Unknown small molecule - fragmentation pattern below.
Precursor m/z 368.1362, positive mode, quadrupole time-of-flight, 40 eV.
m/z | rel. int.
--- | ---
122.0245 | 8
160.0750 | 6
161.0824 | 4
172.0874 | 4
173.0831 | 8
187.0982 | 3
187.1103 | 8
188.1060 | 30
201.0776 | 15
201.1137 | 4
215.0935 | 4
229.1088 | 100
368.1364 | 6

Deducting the [M+H]+ adduct from the precursor gives 368.1362 - 1.0073 = 367.1289 Da.
Neutral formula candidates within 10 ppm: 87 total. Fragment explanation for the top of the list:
C15H18FN5O5 -0.7 ppm, 100%
C16H22N3O5P -2.1 ppm, 100%
C18H17N5O4 +2.4 ppm, 100%
Coverage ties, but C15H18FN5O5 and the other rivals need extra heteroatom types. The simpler C18H17N5O4 is right (+2.4 ppm; RDBE 13).
What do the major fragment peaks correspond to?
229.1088 C12H13N4O+, loss of C6H5NO3
215.0935 C11H11N4O+, loss of C7H7NO3
201.1137 C11H13N4+, loss of C7H5NO4
201.0776 C10H9N4O+, loss of C8H9NO3
173.0831 C9H9N4+, loss of C9H9NO4
161.0824 C8H9N4+, loss of C10H9NO4
122.0245 C6H4NO2+, loss of C12H14N4O2
The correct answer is N-[3-(4-ethyl-4H-1,2,4-triazol-3-yl)phenyl]-2-(2-nitrophenoxy)acetamide, C18H17N5O4, SMILES c1cc(NC(=O)COc2ccccc2[N+](=O)[O-])cc(-c2nncn2CC)c1.
